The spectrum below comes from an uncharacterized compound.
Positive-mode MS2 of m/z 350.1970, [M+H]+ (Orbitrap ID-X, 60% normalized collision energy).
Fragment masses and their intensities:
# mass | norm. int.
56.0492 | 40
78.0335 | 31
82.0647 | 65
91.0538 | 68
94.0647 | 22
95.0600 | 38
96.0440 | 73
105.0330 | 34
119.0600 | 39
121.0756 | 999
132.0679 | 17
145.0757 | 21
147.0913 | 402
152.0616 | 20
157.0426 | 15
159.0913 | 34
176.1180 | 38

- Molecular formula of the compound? C20H23N5O
- Output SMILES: O=C(CN1CCN(c2ccccn2)CC1)N1N=CCC1c1ccccc1
